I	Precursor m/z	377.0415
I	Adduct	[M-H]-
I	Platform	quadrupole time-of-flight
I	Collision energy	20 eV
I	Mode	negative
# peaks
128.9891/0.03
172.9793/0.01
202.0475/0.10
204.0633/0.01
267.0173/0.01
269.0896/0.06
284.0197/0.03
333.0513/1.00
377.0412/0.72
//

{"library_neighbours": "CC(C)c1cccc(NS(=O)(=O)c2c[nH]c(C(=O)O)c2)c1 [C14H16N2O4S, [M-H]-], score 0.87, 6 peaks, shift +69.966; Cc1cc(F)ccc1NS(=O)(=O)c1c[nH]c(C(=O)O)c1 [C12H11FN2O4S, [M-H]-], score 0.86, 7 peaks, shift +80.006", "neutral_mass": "378.0486", "candidate_formulas": "C11H20ClFN2O5S2 (+0.4 ppm), C17H12F2N2O4S (+0.5 ppm), C12H21ClFO6PS (+5.0 ppm), C7H15F5N4O4S2 (+8.7 ppm); 193 CHNOPSFCl formulas within 10 ppm", "formula": "C17H12F2N2O4S", "smiles": "O=C(O)c1cc(S(=O)(=O)Nc2ccc(F)cc2-c2ccc(F)cc2)c[nH]1"}
